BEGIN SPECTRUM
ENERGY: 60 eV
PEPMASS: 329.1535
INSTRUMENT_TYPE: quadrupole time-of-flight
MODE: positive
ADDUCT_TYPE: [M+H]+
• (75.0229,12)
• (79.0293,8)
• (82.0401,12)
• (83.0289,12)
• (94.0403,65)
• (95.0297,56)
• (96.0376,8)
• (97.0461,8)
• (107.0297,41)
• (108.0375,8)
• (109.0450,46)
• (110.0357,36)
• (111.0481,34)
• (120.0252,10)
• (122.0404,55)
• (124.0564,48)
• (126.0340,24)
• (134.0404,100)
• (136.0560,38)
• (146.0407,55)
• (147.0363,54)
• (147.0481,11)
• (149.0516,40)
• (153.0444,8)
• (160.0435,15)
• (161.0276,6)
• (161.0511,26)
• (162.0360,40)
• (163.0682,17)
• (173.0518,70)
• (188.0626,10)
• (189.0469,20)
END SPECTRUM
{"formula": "C16H17FN6O", "smiles": "CC(C)(C)n1cc(NC(=O)c2cn(-c3ccc(F)cc3)nn2)cn1", "name": "N-(1-tert-butyl-1H-pyrazol-4-yl)-1-(4-fluorophenyl)-1H-1,2,3-triazole-4-carboxamide"}
